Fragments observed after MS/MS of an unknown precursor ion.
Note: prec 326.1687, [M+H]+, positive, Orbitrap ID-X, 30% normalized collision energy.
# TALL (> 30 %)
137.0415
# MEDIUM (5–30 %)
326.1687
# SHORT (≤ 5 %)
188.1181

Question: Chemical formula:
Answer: C19H23N3S
Question: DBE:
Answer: 10
Question: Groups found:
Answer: tertiary amine, thioether, benzene ring, pyridine, pyrrolidine
Question: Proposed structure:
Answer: c1ccnc(N2CC3CCN(Cc4ccc(SC)cc4)C3C2)c1
